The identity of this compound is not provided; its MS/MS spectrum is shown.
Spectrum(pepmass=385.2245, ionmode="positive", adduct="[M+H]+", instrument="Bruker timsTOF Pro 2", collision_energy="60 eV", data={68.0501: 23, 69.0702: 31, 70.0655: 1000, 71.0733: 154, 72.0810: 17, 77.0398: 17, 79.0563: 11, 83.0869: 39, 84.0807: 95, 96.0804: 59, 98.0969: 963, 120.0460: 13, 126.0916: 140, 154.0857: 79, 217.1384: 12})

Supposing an [M+H]+ ion, M works out to 385.2245 - 1.0073 = 384.2172 Da.
The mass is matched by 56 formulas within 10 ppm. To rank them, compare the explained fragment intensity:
C18H29FN4O4 -0.2 ppm, 100%
C14H28N10OS +1.0 ppm, 100%
C19H33N2O4P -1.5 ppm, 100%
C11H26F2N10O3 +3.9 ppm, 100%
C21H28N4O3 +2.8 ppm, 99%
Fragment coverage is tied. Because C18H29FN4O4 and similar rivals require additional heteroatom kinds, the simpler C21H28N4O3 is chosen (+2.8 ppm; RDBE 10).
Fragment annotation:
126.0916 C7H12NO+, loss of C14H17N3O2
98.0969 C6H12N+, loss of C15H17N3O3
96.0804 C6H10N+, loss of C15H19N3O3
84.0807 C5H10N+, loss of C16H19N3O3
83.0869 C6H11+, loss of C15H18N4O3
71.0733 C4H9N+, loss of C17H20N3O3
70.0655 C4H8N+, loss of C17H21N3O3; pyrrolinium (proline/pyrrolidine immonium)
These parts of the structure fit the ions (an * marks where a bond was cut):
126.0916 *CC1CCCCNC1=O
98.0969 *CCN1CCCC1
96.0804 *CCN1CCCC1
84.0807 *CN1CCCC1
Hit: 3-[(3-{4-[2-(pyrrolidin-1-yl)ethoxy]phenyl}-1,2,4-oxadiazol-5-yl)methyl]azepan-2-one, C21H28N4O3, O=C1NCCCCC1Cc1nc(-c2ccc(OCCN3CCCC3)cc2)no1
